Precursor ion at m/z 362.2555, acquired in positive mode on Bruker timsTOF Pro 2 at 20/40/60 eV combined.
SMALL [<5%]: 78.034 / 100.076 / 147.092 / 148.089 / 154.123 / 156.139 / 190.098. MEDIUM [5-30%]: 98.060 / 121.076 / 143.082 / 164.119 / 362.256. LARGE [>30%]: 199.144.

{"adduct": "[M+H]+", "formula": "C19H31N5O2", "smiles": "CC(C)CN1CCOC(CNC(=O)N2CCN(c3ccccn3)CC2)C1"}
